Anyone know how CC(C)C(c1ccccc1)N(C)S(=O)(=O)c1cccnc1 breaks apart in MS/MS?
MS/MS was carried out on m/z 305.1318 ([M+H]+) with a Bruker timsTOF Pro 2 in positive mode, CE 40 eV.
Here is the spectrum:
HIGH [>30%]	173.039, 144.012 [C5H6NO2S+], 79.043 [C5H5N+]
MID [5-30%]	96.046, 95.038, 91.055 [C7H7+], 80.051 [C5H6N+]
LOW [<5%]	171.023, 162.128 [C11H16N+], 105.071 [C8H9+], 78.035 [C5H4N+]
CCS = 168.4
